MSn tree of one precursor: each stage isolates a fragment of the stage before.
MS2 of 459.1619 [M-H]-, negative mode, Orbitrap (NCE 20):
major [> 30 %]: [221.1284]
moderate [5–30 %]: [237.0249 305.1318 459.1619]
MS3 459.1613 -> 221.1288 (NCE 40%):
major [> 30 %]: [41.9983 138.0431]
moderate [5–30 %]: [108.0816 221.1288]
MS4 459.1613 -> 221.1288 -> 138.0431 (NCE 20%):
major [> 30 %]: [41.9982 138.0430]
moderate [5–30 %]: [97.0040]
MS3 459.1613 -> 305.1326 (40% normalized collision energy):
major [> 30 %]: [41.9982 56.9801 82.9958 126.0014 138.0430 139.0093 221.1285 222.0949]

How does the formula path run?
C23H28ClN4O2S- -(C11H11ClN2S)-> C12H17N2O2- -(C6H11)-> C6H6N2O2-
C23H28ClN4O2S- -(C7H7ClN2)-> C16H21N2O2S-
Q: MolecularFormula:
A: C23H29ClN4O2S
Q: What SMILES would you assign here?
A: Cc1ncc(Cl)cc1NCc1ccc(C(=O)NC(CC2CCCC2)C(=O)NC2CC2)s1
